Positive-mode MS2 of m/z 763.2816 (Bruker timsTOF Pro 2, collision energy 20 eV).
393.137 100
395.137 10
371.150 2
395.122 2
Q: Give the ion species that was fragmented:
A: [2M+Na]+
Q: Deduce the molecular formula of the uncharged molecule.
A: C19H22N4O2S
